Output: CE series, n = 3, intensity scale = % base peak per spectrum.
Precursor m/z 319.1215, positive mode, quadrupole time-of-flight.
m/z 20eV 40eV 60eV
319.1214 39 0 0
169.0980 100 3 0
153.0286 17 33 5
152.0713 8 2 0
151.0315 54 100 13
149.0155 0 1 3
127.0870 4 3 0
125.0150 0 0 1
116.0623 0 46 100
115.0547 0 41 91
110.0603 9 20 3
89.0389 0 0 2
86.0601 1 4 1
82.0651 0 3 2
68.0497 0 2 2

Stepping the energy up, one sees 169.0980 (C8H13N2O2+) lose its lead to 116.0623 (C9H8+).
Which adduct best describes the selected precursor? [M+H]+. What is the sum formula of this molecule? C17H19ClN2O2. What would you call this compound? N-(4-chloro-2,3-dihydro-1H-inden-1-yl)-3-(3,5-dimethyl-1,2-oxazol-4-yl)propanamide. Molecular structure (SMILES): Cc1noc(C)c1CCC(=O)NC1CCc2c(Cl)cccc21.
